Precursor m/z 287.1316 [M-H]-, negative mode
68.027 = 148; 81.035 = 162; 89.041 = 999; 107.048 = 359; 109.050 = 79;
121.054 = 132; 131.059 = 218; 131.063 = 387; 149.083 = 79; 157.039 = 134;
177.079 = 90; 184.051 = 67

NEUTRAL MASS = 288.1386
FORMULA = C15H17FN4O
SMILES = Cc1ccc(C(=O)N2CCCCC2c2nnc[nH]2)c(F)c1
INSTRUMENT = Bruker timsTOF Pro 2
COLLISION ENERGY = 60 eV
CCS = 169.5
